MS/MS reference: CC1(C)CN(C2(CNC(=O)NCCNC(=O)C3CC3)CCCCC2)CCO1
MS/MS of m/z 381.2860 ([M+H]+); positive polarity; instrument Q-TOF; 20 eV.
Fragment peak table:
- +++, over 30%: 253.192; 381.287
- ++, 5 to 30%: 129.103; 266.187
- +, up to 5%: 112.076; 112.112; 116.107; 155.082
CCS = 193.8
